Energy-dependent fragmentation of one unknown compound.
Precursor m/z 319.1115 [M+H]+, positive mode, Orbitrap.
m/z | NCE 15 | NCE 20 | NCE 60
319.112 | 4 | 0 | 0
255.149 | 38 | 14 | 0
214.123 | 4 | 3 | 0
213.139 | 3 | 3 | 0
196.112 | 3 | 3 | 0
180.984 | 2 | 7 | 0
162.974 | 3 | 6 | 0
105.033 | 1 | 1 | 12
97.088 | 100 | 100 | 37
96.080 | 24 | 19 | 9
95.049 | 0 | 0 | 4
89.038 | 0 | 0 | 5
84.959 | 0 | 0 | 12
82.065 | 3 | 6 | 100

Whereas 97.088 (C6H11N+) is the most intense fragment under gentle conditions, 82.065 (C5H8N+) prevails under harsh ones.
1. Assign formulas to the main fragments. 97.088 C6H11N+; 96.080 C6H10N+; 82.065 C5H8N+
2. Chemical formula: C16H18N2O3S
3. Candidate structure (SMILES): Cc1nc(S(=O)(=O)N2CCCC3CC32)c(-c2ccccc2)o1
